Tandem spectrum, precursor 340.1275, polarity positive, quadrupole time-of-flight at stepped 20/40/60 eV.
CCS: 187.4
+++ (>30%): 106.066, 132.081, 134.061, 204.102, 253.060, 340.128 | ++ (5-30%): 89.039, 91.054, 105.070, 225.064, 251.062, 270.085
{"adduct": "[M+H]+", "formula": "C16H16F3N3O2", "smiles": "O=C(NC1CC(O)C1)c1ccc(Cn2ccc(C(F)(F)F)n2)cc1"}
